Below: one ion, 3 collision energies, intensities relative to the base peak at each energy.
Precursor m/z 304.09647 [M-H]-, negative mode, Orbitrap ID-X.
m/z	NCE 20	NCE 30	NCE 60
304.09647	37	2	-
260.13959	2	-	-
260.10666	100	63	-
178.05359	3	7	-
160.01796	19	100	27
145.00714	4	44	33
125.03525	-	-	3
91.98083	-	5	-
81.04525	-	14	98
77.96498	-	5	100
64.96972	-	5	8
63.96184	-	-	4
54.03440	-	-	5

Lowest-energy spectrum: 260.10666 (C10H18N3O3S-) on top. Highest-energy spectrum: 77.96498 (NO2S-) on top.
Question: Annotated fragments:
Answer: 260.10666 C10H18N3O3S-; 160.01796 C4H6N3O2S-; 145.00714 C4H5N2O2S-; 81.04525 C4H5N2-; 77.96498 NO2S-
Question: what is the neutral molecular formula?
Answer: C11H19N3O5S
Question: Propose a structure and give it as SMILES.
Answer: C(=O)(O)Cn1cc(S(=O)(=O)NCC(C)(O)C(C)C)cn1
